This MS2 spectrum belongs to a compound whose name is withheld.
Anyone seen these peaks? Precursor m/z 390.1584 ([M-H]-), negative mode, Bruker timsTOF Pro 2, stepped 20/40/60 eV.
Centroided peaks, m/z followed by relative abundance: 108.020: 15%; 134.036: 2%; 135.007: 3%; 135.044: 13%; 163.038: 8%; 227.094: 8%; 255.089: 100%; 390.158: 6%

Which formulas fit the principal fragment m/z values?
255.089 C13H11N4O2-, 135.044 C8H7O2-, 108.020 C4H2N3O-
Q: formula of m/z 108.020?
C4H2N3O-
State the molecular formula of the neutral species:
C21H21N5O3
From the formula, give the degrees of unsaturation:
14
Canonical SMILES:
COc1ccccc1N1CC(C(=O)Nc2cnn(Cc3ccncc3)c2)CC1=O
